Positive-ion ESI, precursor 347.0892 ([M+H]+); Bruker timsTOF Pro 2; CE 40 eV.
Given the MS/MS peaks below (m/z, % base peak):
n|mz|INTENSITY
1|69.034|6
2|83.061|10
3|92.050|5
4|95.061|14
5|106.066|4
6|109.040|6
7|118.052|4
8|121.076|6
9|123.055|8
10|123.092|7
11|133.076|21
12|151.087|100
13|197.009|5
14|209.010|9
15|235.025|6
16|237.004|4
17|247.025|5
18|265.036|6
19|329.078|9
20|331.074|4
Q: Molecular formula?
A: C14H14ClF3N4O
Q: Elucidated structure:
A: Cn1nccc1C1OCCC1Nc1ncc(C(F)(F)F)cc1Cl
